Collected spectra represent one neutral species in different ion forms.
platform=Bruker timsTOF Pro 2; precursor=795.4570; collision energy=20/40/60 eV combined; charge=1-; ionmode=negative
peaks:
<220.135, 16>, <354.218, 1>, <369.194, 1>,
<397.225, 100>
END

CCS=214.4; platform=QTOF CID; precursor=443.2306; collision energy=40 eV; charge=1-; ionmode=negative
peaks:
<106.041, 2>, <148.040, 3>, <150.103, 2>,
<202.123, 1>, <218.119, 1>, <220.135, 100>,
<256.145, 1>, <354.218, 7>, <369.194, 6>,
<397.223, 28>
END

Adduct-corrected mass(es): 398.2321 from 795.4570 as [2M-H]-; 398.2324 from 443.2306 as [M+HCOO]-.
1. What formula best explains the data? C22H30N4O3
2. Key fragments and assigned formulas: from the [M+HCOO]- precursor, 397.223 C22H29N4O3-, 369.194 C20H25N4O3-, 354.218 C21H28N3O2-, 220.135 C13H18NO2-, 148.040 C8H6NO2-
3. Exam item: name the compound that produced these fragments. 3-(3-cyclobutyl-1-methyl-1H-pyrazol-5-yl)-1-(4-hydroxycyclohexyl)-1-[(3-hydroxyphenyl)methyl]urea
4. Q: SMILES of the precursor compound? Cn1nc(C2CCC2)cc1NC(=O)N(Cc1cccc(O)c1)C1CCC(O)CC1
